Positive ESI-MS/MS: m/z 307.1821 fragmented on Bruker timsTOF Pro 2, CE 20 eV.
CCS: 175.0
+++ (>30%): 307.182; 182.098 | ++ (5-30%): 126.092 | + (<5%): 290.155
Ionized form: [M+H]+. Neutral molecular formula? C17H23FN2O2. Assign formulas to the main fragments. 290.155 C17H21FNO2+, 182.098 C10H13FNO+, 126.092 C7H12NO+. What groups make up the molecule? amide, primary amine, benzene ring, morpholine, aryl fluoride. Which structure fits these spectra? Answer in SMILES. NC1CCCC(C(=O)N2CCOC(c3ccccc3F)C2)C1. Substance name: 3-[2-(2-fluorophenyl)morpholine-4-carbonyl]cyclohexan-1-amine.
